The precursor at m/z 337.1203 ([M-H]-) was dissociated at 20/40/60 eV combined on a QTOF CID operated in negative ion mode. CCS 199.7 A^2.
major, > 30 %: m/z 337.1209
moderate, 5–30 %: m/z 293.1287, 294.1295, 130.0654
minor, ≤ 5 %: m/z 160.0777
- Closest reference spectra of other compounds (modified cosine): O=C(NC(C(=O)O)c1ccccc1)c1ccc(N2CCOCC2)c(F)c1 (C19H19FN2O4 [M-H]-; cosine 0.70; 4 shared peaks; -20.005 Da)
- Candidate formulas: C9H22ClF3N6S (+2.5 ppm), C19H18N2O4 (+2.7 ppm), C13H20F2N2O6 (-4.0 ppm), C7H18F4N8OS (+4.5 ppm), C19H18F4O (-5.3 ppm); 70 CHNOPSFCl formulas within 10 ppm
- Empirical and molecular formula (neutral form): C19H18N2O4
- Elemental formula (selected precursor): C19H17N2O4-
- Which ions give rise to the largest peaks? 293.1287 C18H17N2O2-, 160.0777 C10H10NO-, 130.0654 C9H8N-
- SMILES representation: CN1C(=O)CC(C(=O)NCc2cccc(C(=O)O)c2)c2ccccc21
